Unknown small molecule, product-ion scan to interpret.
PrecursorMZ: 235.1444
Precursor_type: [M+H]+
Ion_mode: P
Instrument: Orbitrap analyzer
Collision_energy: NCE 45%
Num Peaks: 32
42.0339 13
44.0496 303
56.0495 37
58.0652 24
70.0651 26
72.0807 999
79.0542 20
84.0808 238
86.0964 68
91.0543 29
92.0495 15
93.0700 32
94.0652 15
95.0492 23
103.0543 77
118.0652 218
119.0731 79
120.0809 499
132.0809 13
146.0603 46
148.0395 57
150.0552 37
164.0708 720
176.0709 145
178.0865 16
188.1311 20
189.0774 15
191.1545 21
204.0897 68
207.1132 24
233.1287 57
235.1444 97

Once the [M+H]+ adduct is accounted for, M = 235.1444 - 1.0073 = 234.1371 Da.
4 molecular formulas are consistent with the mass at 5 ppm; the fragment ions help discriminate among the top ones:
C13H18N2O2 +1.3 ppm, 100%
C6H18N8S -1.7 ppm, 44%
C10H19FN2O3 -3.6 ppm, 43%
C8H19ClN6 +4.9 ppm, 44%
m/z 120.0809 unexplained by C6H18N8S; explained by C13H18N2O2 as C8H10N+.
The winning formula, C13H18N2O2, shows a +1.3 ppm deviation and RDBE 6.
Top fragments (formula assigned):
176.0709 C10H10NO2+, loss of C3H9N
164.0708 C9H10NO2+, loss of C4H9N
120.0809 C8H10N+, loss of C5H9NO2
119.0731 C8H9N+, loss of C5H10NO2
118.0652 C8H8N+, loss of C5H11NO2
103.0543 C8H7+, loss of C5H12N2O2
84.0808 C5H10N+, loss of C8H9NO2
72.0807 C4H10N+, loss of C9H9NO2
44.0496 C2H6N+, loss of C11H13NO2
Answer: 4-(4-ETHYLPIPERAZIN-1-YL)BENZOIC ACID; C13H18N2O2; CCN1CCN(c2ccc(C(=O)O)cc2)CC1
